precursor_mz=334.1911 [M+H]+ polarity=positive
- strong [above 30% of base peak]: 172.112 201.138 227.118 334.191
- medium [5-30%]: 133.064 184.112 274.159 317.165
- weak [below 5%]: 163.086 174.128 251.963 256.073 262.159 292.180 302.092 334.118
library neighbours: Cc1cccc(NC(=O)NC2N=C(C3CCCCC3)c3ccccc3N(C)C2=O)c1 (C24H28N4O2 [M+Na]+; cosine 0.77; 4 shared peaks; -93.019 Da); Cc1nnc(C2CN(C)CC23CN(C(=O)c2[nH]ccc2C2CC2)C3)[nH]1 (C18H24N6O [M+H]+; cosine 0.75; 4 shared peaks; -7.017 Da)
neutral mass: 333.1841
candidate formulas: C13H24F5N3O (-0.4 ppm), C21H23N3O (-0.9 ppm), C10H25F2N5O5 (+4.3 ppm); 12 CHNOPSFCl formulas within 5 ppm
formula: C21H23N3O
neutral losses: H3N (ammonia) to 317.165
smiles: CCn1cc2c3c(cccc31)CN(C(=O)NCc1ccccc1)CC2
name: N-benzyl-1-ethyl-1,3,4,6-tetrahydro-5H-azepino[5,4,3-cd]indole-5-carboxamide
instrument: Orbitrap ID-X
collision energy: NCE 20%
